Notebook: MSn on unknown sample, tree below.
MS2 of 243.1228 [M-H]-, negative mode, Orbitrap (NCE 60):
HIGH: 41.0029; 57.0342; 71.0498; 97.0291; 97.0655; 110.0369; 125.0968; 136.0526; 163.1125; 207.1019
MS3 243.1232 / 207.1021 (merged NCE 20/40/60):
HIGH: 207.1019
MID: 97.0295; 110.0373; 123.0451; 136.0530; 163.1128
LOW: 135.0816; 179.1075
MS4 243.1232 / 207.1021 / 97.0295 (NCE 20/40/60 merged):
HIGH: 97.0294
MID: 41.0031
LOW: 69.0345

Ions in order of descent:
C12H19O5-, minus H4O2 gives C12H15O3-, minus C7H10O gives C5H5O2-
Q: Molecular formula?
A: C12H20O5
Q: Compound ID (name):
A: 4-Oxododecanedioic acid
Q: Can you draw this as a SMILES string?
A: C(=O)(O)CCC(=O)CCCCCCCC(=O)O
